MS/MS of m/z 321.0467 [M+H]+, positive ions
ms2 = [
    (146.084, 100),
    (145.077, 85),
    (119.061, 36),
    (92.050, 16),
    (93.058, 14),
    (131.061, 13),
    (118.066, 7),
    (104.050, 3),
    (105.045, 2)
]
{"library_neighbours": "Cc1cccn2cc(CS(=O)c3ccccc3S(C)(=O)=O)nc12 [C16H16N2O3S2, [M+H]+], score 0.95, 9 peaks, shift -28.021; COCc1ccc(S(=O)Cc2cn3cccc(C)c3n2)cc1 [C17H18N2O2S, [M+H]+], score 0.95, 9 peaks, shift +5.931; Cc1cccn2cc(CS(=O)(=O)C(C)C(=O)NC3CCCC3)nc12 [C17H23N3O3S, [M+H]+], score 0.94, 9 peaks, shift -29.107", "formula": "C15H13ClN2O2S", "groups": "sulfone, benzene ring, pyridine, imidazole, aryl chloride", "smiles": "Cc1cccn2cc(CS(=O)(=O)c3cccc(Cl)c3)nc12", "instrument": "Bruker timsTOF Pro 2", "collision_energy": "60 eV", "ccs": "171.8"}
